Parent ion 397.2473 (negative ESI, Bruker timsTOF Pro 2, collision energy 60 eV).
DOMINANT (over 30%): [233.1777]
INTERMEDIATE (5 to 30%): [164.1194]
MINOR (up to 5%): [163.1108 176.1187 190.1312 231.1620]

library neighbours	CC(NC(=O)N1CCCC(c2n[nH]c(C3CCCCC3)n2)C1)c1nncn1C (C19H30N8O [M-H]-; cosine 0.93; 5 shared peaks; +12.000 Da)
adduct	[M-H]-
neutral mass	398.2543
candidate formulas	C20H30N8O (+0.8 ppm), C17H39FN4OS2 (-0.9 ppm), C16H35FN4O6 (+1.3 ppm), C14H32F2N8O3 (-4.9 ppm), C14H35ClN8O3 (+6.3 ppm); 44 CHNOPSFCl formulas within 10 ppm
formula	C20H30N8O
groups	urea; piperidine
smiles	O=C(NCc1nnc2n1CCC2)N1CCCC(c2n[nH]c(C3CCCCC3)n2)C1
